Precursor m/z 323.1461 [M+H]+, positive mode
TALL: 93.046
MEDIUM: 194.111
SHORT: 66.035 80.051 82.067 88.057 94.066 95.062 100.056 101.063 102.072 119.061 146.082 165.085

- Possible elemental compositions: C14H19FN6S (+3.8 ppm), C10H19FN6O5 (-3.9 ppm), C14H27O4PS (+6.4 ppm); 40 CHNOPSFCl formulas within 10 ppm
- Best-fit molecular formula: C14H19FN6S
- Annotate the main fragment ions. 93.046 C5H5N2+; 66.035 C4H4N+
- SMILES: CN(Cc1csnn1)CC1CC(F)CN1Cc1cncnc1
- MS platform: Bruker timsTOF Pro 2
- Collision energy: 60 eV
